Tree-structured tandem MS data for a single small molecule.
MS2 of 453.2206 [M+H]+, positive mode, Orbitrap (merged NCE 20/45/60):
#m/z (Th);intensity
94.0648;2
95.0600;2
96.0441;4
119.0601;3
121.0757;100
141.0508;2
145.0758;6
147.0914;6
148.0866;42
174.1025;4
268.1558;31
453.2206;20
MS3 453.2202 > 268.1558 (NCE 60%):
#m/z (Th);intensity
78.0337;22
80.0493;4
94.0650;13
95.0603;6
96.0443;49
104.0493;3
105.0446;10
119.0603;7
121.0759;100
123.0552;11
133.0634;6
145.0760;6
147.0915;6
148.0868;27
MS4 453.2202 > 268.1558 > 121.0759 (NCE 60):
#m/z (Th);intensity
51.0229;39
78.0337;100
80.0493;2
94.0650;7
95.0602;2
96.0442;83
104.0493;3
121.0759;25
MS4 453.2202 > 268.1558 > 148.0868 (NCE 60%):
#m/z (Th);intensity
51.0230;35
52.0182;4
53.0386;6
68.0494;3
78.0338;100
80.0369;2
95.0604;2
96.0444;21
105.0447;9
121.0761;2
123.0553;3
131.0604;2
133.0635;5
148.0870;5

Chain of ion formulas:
C24H27F2N6O+ -(C9H9F2NO)-> C15H18N5+ -(C8H9N3)-> C7H9N2+
C24H27F2N6O+ -(C9H9F2NO)-> C15H18N5+ -(C7H8N2)-> C8H10N3+
Elemental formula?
C24H26F2N6O
Any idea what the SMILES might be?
n1ccccc1N1CCN(c2cncc(C(C)NC(=O)CCc3ccc(F)c(F)c3)n2)CC1
